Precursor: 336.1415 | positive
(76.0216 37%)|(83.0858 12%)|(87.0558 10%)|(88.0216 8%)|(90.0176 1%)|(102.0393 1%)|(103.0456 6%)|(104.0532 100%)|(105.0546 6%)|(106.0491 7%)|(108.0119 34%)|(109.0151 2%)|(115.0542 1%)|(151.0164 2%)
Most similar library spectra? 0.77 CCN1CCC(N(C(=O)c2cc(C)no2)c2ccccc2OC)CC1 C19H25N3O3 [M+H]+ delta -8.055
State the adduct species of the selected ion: [M+H]+
Candidate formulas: C11H25ClF2N3O2P (+0.4 ppm), C13H25N3O3S2 (+1.5 ppm), C8H17F4N7O3 (+3.9 ppm), C13H20ClF2N5O (+5.3 ppm); 51 CHNOPSFCl formulas within 10 ppm
What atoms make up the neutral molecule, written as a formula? C13H25N3O3S2
Structure, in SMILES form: C1(NC(=O)NCCS(=O)(=O)N2CCSCC2)CCCCC1
MS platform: Bruker timsTOF Pro 2
Collision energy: 60 eV
CCS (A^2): 182.4
